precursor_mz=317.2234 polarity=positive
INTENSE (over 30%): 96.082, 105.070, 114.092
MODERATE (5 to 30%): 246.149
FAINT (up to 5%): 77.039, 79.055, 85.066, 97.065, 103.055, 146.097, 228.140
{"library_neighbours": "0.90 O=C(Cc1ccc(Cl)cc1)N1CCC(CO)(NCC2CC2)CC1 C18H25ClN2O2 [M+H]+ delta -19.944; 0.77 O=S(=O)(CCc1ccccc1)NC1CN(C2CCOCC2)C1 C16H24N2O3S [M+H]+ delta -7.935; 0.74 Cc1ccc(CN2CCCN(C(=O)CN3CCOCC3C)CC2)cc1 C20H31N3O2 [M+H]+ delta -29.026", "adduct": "[M+H]+", "neutral_mass": "316.2151", "candidate_formulas": "C16H29FN2O3 (-0.3 ppm), C12H28N8S (+1.1 ppm), C18H33ClO2 (-2.5 ppm), C19H28N2O2 (+3.3 ppm); 13 CHNOPSFCl formulas within 10 ppm", "formula": "C19H28N2O2", "precursor_ion": "C19H29N2O2+", "fragments": "114.092 C6H12NO+; 105.070 C8H9+; 96.082 C6H10N+", "groups": "amide, alcohol, secondary amine, benzene ring, piperidine", "smiles": "CC(C(=O)N1CCC(CO)(NCC2CC2)CC1)c1ccccc1", "instrument": "Bruker timsTOF Pro 2", "collision_energy": "40 eV", "ccs": "171.0"}
